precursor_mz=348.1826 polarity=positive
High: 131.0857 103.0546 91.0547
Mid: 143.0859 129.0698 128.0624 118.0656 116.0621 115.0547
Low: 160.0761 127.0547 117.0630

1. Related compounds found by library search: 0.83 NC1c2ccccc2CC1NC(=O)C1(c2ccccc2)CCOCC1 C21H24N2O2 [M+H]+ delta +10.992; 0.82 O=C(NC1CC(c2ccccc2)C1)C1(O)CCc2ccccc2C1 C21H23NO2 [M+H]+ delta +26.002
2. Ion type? [M+H]+
3. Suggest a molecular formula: C20H21N5O
4. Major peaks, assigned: 131.0857 C10H11+, 129.0698 C10H9+, 128.0624 C10H8+, 103.0546 C8H7+, 91.0547 C7H7+
5. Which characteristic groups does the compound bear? amide; benzene ring
6. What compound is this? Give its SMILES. Cc1ccc(-c2nnn(CC(=O)NCC3(c4ccccc4)CC3)n2)cc1
7. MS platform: Bruker timsTOF Pro 2
8. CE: 40 eV
9. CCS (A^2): 193.4
